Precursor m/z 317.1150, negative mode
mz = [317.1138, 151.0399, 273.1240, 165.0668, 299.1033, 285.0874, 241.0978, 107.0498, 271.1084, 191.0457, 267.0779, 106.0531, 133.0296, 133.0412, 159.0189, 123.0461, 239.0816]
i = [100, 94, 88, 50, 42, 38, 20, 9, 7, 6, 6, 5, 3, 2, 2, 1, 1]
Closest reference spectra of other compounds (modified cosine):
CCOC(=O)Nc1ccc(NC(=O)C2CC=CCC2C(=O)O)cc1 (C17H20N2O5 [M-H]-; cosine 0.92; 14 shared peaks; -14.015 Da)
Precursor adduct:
[M-H]-
What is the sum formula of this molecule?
C16H18N2O5
Which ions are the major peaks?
273.1240 C15H17N2O3-; 165.0668 C8H9N2O2-; 151.0399 C8H7O3-
What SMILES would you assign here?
COC(=O)Nc1ccc(NC(=O)C2CC=CCC2C(=O)O)cc1
MS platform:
Bruker timsTOF Pro 2
Which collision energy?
20 eV
Collision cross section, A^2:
181.8
